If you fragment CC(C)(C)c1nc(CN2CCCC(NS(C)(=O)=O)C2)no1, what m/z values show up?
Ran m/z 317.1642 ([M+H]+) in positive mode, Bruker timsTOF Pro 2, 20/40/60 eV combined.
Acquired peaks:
191.086 100
317.165 16
111.092 6
84.081 5
96.081 2
